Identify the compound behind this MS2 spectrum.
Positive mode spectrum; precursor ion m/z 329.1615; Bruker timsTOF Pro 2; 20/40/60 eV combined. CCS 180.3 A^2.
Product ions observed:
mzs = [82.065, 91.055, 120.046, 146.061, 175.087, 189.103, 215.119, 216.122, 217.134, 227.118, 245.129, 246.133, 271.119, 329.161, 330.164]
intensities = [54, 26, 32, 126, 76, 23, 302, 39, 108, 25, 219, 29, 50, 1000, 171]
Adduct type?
[M+H]+
Molecular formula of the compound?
C17H20N4O3
Structure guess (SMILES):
Cc1noc(C2CN(CCOc3ccccc3C#N)CC(C)O2)n1
Name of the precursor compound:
2-{2-[(2R,6R)-2-methyl-6-(3-methyl-1,2,4-oxadiazol-5-yl)morpholin-4-yl]ethoxy}benzonitrile
